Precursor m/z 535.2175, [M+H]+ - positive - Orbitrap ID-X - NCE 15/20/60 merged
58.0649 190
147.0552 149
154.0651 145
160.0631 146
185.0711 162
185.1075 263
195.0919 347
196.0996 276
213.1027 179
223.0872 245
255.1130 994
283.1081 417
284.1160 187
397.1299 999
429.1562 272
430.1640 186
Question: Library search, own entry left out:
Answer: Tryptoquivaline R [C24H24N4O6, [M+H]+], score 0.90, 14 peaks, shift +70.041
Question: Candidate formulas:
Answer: C17H32F2N6O11 (+1.0 ppm), C28H30N4O7 (-2.3 ppm), C22H28F2N10O2S (+3.1 ppm), C22H35ClF4N2O6 (-3.3 ppm), C22H33F6N2O4P (+3.8 ppm); 218 CHNOPSFCl formulas within 5 ppm
Question: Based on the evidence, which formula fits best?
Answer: C28H30N4O7
Question: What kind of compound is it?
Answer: Carboxylic acids and derivatives / Amino acids, peptides, and analogues
Question: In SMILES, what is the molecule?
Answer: COC(=O)C(CC1(OC(=O)C(C)C)c2ccccc2N2C(=O)C(C)(C)N(O)C21)n1cnc2ccccc2c1=O
